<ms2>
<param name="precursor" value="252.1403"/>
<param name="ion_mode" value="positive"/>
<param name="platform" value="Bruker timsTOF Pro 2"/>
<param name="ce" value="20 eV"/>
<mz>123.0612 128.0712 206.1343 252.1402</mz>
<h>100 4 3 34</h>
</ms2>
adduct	[M+H]+
formula	C14H18FNO2
fragments	128.0712 C6H10NO2+; 123.0612 C8H8F+
name	1-[(5-fluoro-2-methylphenyl)methyl]piperidine-2-carboxylic acid
smiles	c1cc(F)cc(CN2CCCCC2C(=O)O)c1C
